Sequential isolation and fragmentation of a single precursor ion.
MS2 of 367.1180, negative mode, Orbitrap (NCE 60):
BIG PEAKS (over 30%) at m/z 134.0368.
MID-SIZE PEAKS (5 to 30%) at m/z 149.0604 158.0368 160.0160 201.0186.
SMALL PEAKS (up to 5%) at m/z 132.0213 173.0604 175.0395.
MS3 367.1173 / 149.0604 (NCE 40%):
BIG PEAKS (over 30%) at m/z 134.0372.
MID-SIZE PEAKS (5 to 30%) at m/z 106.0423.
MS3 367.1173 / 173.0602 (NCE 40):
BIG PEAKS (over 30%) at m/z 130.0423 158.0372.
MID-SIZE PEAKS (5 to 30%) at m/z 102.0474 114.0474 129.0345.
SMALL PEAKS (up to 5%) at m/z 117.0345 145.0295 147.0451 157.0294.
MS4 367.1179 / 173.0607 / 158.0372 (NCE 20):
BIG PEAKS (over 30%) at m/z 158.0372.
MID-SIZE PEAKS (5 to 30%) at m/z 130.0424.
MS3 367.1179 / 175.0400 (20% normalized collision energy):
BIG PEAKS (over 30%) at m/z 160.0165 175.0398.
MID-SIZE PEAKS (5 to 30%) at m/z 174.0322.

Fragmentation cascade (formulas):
C21H19O6-, minus C12H10O4 gives C9H9O2-
C21H19O6-, minus C10H10O4 gives C11H9O2-, minus CH3 gives C10H6O2-
C21H19O6-, minus C11H12O3 gives C10H7O3-
1. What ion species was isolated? [M-H]-
2. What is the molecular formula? C21H20O6
3. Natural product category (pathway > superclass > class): Shikimates and Phenylpropanoids / Diarylheptanoids / Linear diarylheptanoids
4. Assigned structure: COc1cc(C=CC(=O)CC(=O)C=Cc2ccc(O)c(OC)c2)ccc1O
5. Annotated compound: curcumin
